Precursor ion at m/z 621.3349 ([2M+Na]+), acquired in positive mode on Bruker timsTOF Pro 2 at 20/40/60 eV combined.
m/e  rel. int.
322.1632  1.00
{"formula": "C15H25NO5", "fragments": "322.1632 C15H25NNaO5+", "rdbe": "4"}
